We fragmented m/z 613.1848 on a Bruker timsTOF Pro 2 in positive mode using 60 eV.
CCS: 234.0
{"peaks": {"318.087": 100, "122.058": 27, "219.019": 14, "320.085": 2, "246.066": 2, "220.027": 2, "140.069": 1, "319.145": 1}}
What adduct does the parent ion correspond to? [2M+Na]+
Give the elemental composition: C15H18ClNO3
Structural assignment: CCN(CCC(=O)O)C(=O)C1CC1c1ccccc1Cl
